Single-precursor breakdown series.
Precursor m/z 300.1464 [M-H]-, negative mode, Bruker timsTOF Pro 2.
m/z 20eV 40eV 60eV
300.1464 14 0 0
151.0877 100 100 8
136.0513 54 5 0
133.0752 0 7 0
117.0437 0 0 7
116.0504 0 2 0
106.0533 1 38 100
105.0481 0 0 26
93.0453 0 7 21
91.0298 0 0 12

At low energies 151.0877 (C8H11N2O-) dominates the spectrum; 106.0533 (C6H6N2-) does so at high energies.
1. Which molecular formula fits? C15H19N5O2
2. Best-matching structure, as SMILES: Cc1ncncc1C(=O)NCC1CCCOC1c1cn[nH]c1
